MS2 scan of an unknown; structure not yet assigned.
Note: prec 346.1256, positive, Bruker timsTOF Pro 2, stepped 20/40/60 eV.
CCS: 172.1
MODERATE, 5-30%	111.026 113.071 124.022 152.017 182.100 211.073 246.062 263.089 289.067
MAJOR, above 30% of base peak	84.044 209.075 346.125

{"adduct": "[M+H]+", "neutral_mass": "345.1181", "precursor_ion": "C14H24N3O3S2+", "fragments": "246.062 C10H16NO2S2+; 209.075 C10H13N2OS+; 152.017 C7H6NOS+; 111.026 C6H7S+; 84.044 C4H6NO+", "formula": "C14H23N3O3S2", "rdbe": "5", "groups": "sulfonamide, urea, thiophene", "smiles": "C(=O)(NCCc1ccc(S(=O)(=O)N(CC)CC)s1)N1CCC1"}
